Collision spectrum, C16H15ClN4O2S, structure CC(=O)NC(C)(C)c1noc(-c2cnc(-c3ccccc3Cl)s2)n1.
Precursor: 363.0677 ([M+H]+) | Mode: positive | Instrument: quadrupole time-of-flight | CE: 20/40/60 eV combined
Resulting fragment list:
304.0314	100
193.9834	95
221.9787	48
321.0581	31
363.0696	17
264.0003	8
220.9941	6
100.0767	4
159.0142	3
236.9891	3
150.0110	2
263.0047	2
154.9723	2
138.0111	2
Ion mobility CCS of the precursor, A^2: 184.8
